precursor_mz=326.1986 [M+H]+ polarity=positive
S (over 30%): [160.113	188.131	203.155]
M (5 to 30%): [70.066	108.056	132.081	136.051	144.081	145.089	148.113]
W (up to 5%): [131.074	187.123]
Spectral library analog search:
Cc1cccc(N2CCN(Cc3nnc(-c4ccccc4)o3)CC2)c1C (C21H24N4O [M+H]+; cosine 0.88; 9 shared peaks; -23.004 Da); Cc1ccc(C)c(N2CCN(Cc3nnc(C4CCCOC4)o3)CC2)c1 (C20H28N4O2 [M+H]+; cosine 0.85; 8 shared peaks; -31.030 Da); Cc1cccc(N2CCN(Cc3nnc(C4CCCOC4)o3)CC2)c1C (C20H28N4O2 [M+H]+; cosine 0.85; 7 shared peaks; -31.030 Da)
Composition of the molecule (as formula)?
C18H23N5O
What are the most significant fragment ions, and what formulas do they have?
203.155 C13H19N2+; 188.131 C12H16N2+; 160.113 C11H14N+; 145.089 C10H11N+; 144.081 C10H10N+; 136.051 C6H6N3O+; 132.081 C9H10N+; 70.066 C4H8N+
Assigned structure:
Cc1ccc(C)c(N2CCN(CC(=O)Nc3cnccn3)CC2)c1
Assigned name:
2-[4-(2,5-dimethylphenyl)piperazin-1-yl]-N-(pyrazin-2-yl)acetamide
Instrument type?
Bruker timsTOF Pro 2
Which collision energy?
40 eV
Collision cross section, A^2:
185.4
